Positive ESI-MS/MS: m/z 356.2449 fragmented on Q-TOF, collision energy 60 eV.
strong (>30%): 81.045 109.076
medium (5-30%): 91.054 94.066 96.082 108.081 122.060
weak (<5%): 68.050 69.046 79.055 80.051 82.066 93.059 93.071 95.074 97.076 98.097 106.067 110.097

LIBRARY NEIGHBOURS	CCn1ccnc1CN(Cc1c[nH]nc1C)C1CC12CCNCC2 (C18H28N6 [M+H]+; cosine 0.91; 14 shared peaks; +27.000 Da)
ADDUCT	[M+H]+
CANDIDATE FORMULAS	C20H29N5O (+1.2 ppm), C12H33N7O3S (+3.0 ppm), C18H34N3O2P (-3.5 ppm); 19 CHNOPSFCl formulas within 10 ppm
FORMULA	C20H29N5O
FRAGMENTS	122.060 C7H8NO+, 110.097 C7H12N+, 109.076 C6H9N2+, 108.081 C7H10N+, 96.082 C6H10N+, 94.066 C6H8N+, 91.054 C7H7+, 81.045 C4H5N2+
SMILES	CCn1ccnc1CN(Cc1nc(C)ccc1O)C1CC12CCNCC2
